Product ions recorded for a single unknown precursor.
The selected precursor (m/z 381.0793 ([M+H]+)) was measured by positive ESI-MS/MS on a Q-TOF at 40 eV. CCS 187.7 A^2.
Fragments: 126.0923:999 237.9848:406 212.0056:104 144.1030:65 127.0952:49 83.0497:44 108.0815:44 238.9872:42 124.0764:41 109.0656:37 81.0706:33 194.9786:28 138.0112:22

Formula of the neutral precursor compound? C16H17ClN4O3S. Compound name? 2-(1-{[5-(3-chlorophenyl)-1,3,4-thiadiazol-2-yl]carbamoyl}piperidin-3-yl)acetic acid. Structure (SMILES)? Clc1cccc(-c2nnc(NC(=O)N3CCCC(CC(=O)O)C3)s2)c1.
